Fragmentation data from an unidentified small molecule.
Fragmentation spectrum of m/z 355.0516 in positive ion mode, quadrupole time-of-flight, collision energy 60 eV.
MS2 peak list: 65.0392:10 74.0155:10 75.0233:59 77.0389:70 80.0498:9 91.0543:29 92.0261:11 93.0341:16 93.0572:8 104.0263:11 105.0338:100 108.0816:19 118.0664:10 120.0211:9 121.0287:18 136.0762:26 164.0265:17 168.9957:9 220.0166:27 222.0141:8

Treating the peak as [M+H]+ leaves a neutral of 355.0516 - 1.0073 = 354.0443 Da.
Accurate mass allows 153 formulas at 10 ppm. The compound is C15H15ClN2O4S (+0.6 ppm, 9 rings plus double bonds).
Subformula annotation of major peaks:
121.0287 C7H5O2+, loss of C8H11ClN2O2S
105.0338 C7H5O+, loss of C8H11ClN2O3S; benzoyl
93.0341 C6H5O+, loss of C9H11ClN2O3S
77.0389 C6H5+, loss of C9H11ClN2O4S; phenyl
75.0233 C6H3+, loss of C9H13ClN2O4S
Structural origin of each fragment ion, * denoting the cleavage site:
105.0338 *C(=O)c1cccc(*)c1
93.0341 *c1cccc(*)c1O
77.0389 *c1cccc(*)c1
75.0233 *c1cccc(*)c1
The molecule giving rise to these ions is CCNS(=O)(=O)c1cccc(C(=O)Nc2cccc(Cl)c2O)c1 (C15H15ClN2O4S).
